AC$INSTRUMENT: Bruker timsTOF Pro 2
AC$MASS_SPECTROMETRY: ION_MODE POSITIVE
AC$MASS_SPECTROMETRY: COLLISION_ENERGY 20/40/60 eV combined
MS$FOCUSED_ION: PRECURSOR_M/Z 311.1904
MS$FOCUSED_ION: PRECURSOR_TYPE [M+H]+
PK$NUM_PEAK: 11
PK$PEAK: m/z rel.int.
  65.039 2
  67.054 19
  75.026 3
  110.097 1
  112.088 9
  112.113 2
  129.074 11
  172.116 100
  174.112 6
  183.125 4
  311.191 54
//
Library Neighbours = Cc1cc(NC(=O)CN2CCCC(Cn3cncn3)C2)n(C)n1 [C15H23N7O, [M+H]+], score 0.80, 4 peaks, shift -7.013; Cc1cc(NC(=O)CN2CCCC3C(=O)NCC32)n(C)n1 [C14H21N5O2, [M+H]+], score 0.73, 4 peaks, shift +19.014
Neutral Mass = 310.1827
Candidate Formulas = C15H26N4OS (+1.3 ppm), C13H28FN2O3P (+3.1 ppm), C8H23FN10S (+6.2 ppm), C17H24F2N2O (-8.2 ppm); 20 CHNOPSFCl formulas within 10 ppm
Formula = C15H26N4OS
Precursor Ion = C15H27N4OS+
Fragments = 172.116 C9H18NS+; 129.074 C7H13S+; 67.054 C5H7+
Rdbe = 5
Groups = amide; tertiary amine; thioether; pyrazole
Smiles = n1(C)nc(C)cc1NC(=O)CN(C)C1CCC(SCC)C1
